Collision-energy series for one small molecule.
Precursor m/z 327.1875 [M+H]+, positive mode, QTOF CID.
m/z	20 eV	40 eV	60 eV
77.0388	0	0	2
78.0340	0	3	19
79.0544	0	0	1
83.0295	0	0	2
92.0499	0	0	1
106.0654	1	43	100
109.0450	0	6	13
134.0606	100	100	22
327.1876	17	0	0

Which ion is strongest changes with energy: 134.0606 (C8H8NO+) at the low end, 106.0654 (C7H8N+) at the high end.
Top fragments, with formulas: 134.0606 C8H8NO+, 109.0450 C7H6F+, 106.0654 C7H8N+, 78.0340 C5H4N+
Elemental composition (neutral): C20H23FN2O
Title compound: N-{[1-(4-fluorophenyl)cyclopentyl]methyl}-3-(pyridin-2-yl)propanamide
2D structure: C(NC(=O)CCc1ccccn1)C1(c2ccc(F)cc2)CCCC1
